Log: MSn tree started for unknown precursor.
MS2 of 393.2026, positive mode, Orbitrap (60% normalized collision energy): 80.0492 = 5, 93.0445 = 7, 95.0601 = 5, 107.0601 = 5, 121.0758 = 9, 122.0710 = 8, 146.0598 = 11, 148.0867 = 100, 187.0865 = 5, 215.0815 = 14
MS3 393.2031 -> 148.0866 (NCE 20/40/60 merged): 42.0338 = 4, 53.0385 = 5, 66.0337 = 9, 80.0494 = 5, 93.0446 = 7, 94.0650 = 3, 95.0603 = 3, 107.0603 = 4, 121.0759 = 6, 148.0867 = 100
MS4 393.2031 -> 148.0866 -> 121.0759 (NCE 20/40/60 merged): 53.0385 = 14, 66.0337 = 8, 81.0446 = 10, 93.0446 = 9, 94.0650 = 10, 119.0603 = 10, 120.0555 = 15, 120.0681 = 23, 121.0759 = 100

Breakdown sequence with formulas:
C21H25N6O2+ -(C13H15N3O2)-> C8H10N3+ -(CHN)-> C7H9N2+
ADDUCT: [M+H]+
FORMULA: C21H24N6O2
SMILES: COc1cccc(-c2cc(C(=O)N(C)C3CN(c4ccc(C)nn4)C3)n(C)n2)c1
